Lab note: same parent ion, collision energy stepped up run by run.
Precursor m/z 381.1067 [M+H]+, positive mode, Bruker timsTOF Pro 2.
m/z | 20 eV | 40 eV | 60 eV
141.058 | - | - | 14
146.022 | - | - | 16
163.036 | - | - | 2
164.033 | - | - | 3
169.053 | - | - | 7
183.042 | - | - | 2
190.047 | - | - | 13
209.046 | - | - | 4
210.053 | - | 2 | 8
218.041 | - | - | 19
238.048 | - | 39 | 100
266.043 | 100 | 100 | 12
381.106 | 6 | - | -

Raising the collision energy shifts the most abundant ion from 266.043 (C13H7F3NO2+) to 238.048 (C12H7F3NO+).
Question: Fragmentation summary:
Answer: 266.043 C13H7F3NO2+, 238.048 C12H7F3NO+, 218.041 C12H6F2NO+, 146.022 C6H3F3N+
Question: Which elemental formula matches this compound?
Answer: C18H15F3N2O4
Question: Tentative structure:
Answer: O=C(O)C1CCCN1C(=O)c1ccc(Oc2ccc(C(F)(F)F)cn2)cc1
